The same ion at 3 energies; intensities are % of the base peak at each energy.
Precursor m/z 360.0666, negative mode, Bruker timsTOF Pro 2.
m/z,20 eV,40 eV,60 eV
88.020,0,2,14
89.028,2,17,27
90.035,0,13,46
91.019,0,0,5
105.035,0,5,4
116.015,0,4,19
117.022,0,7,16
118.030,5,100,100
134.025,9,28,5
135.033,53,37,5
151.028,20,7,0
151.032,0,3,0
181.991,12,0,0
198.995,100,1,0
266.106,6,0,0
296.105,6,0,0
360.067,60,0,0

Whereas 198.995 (C7H5NO4S-) is the most intense fragment under gentle conditions, 118.030 (C7H4NO-) prevails under harsh ones.
Question: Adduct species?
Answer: [M-H]-
Question: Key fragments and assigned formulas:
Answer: 198.995 C7H5NO4S-; 181.991 C7H4NO3S-; 135.033 C7H5NO2-; 134.025 C7H4NO2-; 118.030 C7H4NO-; 117.022 C7H3NO-; 116.015 C7H2NO-; 90.035 C6H4N-
Question: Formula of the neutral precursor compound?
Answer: C16H15N3O5S
Question: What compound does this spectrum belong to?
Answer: (2S)-1-(4-methyl-3-nitrobenzenesulfonyl)-2,3-dihydro-1H-indole-2-carboxamide
Question: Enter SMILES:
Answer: Cc1ccc(S(=O)(=O)N2c3ccccc3CC2C(N)=O)cc1[N+](=O)[O-]
